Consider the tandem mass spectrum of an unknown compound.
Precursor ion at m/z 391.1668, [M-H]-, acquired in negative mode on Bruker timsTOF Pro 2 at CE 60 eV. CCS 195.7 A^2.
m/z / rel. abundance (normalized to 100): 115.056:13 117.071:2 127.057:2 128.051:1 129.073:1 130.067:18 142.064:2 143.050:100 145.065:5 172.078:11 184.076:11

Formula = C23H24N2O4
Smiles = CC(=O)N1CCc2ccccc2C1CC(=O)N1CCc2c(cccc2C(=O)O)C1
